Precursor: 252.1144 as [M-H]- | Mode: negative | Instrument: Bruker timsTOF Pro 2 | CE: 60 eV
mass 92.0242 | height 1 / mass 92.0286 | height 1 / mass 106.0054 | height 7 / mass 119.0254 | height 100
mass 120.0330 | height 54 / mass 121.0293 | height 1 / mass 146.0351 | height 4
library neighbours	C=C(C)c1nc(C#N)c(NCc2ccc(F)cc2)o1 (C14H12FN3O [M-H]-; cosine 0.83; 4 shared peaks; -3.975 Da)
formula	C15H15N3O
precursor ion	C15H14N3O-
smiles	C=C(C)c1nc(C#N)c(NCc2ccc(C)cc2)o1
